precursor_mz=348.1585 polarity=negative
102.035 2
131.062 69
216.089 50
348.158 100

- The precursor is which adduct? [M-H]-
- Neutral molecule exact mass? 349.1651
- Give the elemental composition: C18H19N7O
- What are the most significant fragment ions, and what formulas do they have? 216.089 C10H10N5O-, 131.062 C8H7N2-
- Deduced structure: CN(c1cccc(C#N)c1)C1CCN(c2nc3c(cnn3C)c(=O)[nH]2)C1
- Instrument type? Bruker timsTOF Pro 2
- CE: 20 eV
- Collision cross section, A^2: 193.6
